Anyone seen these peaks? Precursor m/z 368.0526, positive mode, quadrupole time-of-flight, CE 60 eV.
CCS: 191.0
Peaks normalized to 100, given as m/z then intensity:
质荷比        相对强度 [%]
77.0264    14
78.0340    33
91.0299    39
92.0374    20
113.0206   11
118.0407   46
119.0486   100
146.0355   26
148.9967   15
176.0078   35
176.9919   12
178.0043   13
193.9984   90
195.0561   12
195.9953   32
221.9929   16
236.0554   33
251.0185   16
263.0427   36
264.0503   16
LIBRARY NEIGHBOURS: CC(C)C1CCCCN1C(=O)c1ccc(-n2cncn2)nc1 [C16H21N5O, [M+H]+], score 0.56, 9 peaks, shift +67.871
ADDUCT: [M+H]+
FORMULA: C15H9ClF3N5O
FRAGMENTS: 263.0427 C13H6F3N2O+, 193.9984 C7H4ClF3N+, 176.0078 C7H5ClF2N+
SMILES: O=C(Nc1ccc(Cl)c(C(F)(F)F)c1)c1ccnc(-n2cncn2)c1
